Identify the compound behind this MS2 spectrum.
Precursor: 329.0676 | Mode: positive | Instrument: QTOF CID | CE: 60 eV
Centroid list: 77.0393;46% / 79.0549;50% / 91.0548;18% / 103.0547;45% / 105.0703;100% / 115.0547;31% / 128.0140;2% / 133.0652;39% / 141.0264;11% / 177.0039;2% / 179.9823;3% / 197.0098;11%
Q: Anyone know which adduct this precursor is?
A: [M+H]+
Q: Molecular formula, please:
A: C15H12ClF3N2O
Q: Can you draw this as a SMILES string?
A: C1(Nc2ncc(C(F)(F)F)cc2Cl)c2ccccc2CC1O
